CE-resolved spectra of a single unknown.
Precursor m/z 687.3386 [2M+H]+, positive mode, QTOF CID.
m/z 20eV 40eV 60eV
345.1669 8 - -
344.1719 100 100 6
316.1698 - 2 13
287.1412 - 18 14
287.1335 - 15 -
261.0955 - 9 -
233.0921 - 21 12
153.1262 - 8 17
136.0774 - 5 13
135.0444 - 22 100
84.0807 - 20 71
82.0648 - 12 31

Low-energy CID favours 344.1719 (C17H22N5O3+), whereas high-energy CID favours 135.0444 (C8H7O2+).
Question: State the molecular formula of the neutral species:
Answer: C17H21N5O3
Question: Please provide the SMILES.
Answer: Cc1c(C(=O)NCc2cccc3c2OCO3)nnn1C1CCNCC1
